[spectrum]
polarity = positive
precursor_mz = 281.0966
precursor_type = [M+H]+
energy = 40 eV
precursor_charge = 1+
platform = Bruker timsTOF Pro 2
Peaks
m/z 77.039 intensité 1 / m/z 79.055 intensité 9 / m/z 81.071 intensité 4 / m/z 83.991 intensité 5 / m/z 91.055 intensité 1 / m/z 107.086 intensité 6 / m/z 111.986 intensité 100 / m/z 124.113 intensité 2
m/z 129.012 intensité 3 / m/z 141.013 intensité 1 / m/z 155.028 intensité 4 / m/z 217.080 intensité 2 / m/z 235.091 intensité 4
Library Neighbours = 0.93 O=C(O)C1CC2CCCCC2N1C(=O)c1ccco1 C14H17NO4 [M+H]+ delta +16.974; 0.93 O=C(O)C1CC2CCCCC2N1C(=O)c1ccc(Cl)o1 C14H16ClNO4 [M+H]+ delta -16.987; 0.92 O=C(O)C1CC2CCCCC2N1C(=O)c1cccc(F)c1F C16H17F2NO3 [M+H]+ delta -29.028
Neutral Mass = 280.0882
Formula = C13H16N2O3S
Fragments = 235.091 C12H15N2OS+, 155.028 C6H7N2OS+, 111.986 C4H2NOS+, 107.086 C8H11+, 83.991 C3H2NS+, 81.071 C6H9+, 79.055 C6H7+
Rdbe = 7
Smiles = O=C(O)C1CC2CCCCC2N1C(=O)c1cscn1
